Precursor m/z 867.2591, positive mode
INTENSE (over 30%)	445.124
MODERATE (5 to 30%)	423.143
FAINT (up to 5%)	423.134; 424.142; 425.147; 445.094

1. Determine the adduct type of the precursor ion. [2M+Na]+
2. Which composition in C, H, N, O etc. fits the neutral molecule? C20H26N2O4S2
3. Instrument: Bruker timsTOF Pro 2
4. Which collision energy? stepped 20/40/60 eV
5. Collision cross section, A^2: 285.1
